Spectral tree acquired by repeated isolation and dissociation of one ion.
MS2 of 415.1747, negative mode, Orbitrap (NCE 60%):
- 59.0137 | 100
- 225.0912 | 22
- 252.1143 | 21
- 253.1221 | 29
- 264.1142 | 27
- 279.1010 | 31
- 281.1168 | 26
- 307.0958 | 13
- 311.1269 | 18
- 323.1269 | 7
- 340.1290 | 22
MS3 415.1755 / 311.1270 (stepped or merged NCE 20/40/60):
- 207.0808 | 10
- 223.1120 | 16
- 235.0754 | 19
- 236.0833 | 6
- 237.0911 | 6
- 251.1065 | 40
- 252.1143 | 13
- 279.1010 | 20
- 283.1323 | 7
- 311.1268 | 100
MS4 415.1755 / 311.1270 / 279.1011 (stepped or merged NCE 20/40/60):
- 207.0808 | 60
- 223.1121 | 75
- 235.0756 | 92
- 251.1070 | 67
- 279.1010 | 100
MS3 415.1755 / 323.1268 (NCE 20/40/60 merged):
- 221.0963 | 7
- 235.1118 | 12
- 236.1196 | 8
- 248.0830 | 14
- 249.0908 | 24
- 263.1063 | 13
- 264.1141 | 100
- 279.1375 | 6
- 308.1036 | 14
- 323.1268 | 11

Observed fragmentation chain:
C23H27O7-, minus C4H8O3 gives C19H19O4-, minus CH4O gives C18H15O3-
C23H27O7-, minus C3H8O3 gives C20H19O4-
Precursor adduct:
[M-H]-
What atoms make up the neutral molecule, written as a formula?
C23H28O7
Class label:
Lipids and lipid-like molecules > Steroids and steroid derivatives
NPClassifier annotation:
Terpenoids / Diterpenoids / Abeoabietane diterpenoids
Structure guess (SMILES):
COC(=O)C1(C)C(=O)C=CC2(C)c3c(O)cc(C(C)C)cc3C(O)C(OC(C)=O)C12
